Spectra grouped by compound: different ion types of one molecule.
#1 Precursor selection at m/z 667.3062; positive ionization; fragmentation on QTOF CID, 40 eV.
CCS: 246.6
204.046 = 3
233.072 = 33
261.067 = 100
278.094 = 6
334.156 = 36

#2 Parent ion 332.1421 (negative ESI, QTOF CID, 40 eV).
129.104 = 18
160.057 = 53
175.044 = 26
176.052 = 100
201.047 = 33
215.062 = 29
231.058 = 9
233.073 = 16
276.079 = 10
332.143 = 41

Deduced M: 333.1495 from 667.3062 as [2M+H]+; 333.1494 from 332.1421 as [M-H]-.
1. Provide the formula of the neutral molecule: C17H20FN3O3
2. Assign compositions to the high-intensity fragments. from the [M-H]- precursor, 201.047 C11H6FN2O-, 176.052 C10H7FNO-, 175.044 C10H6FNO-, 160.057 C10H7FN-, 129.104 C6H13N2O-
3. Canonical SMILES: Cc1cc(F)cc2c(=O)c(C(=O)NCC(=O)NC(C)(C)C)c[nH]c12
